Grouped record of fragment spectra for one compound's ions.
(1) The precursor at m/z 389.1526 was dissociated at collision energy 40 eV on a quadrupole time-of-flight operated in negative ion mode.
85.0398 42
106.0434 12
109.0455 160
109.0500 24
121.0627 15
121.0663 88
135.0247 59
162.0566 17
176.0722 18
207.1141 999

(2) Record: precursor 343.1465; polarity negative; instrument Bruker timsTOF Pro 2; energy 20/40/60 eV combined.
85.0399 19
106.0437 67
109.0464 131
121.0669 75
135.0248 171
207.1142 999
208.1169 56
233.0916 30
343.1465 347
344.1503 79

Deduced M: 344.1544 from 389.1526 as [M+HCOO]-, 344.1538 from 343.1465 as [M-H]-.
Q: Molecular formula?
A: C19H21FN2O3
Q: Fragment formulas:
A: from the [M-H]- precursor, 207.1142 C11H15N2O2-, 135.0248 C8H4FO-, 109.0464 C7H6F-
Q: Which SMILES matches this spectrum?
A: COc1ccc(C(=O)NCCNC(=O)Cc2ccc(F)cc2)c(C)c1
